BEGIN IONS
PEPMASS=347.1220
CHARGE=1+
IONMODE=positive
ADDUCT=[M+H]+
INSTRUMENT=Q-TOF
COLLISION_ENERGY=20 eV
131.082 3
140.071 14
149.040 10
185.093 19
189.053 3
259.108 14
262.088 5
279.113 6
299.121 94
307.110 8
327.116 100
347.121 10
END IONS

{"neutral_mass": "346.1140", "candidate_formulas": "C15H17F3N2O4 (+2.0 ppm), C18H16F6 (-2.6 ppm), C23H19ClO (+6.6 ppm); 90 CHNOPSFCl formulas within 10 ppm", "formula": "C15H17F3N2O4", "fragments": "327.116 C15H17F2N2O4+, 307.110 C15H16FN2O4+, 279.113 C14H16FN2O3+, 259.108 C14H15N2O3+, 189.053 C9H8F3O+, 149.040 C9H6FO+, 140.071 C7H10NO2+, 131.082 C5H11N2O2+", "smiles": "CC(Oc1ccccc1C(F)(F)F)C(=O)N1CCOC(C(N)=O)C1"}
